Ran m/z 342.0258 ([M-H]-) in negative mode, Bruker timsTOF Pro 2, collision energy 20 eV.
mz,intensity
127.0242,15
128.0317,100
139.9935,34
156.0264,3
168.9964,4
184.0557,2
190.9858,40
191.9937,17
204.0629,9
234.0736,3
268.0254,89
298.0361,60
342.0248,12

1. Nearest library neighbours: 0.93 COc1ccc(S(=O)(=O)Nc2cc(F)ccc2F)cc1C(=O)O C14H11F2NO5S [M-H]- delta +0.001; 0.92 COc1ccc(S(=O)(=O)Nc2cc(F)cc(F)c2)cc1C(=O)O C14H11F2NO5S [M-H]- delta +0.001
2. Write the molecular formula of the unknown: C14H11F2NO5S
3. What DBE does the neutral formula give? 9
4. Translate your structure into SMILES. COc1ccc(S(=O)(=O)Nc2ccc(F)c(F)c2)cc1C(=O)O
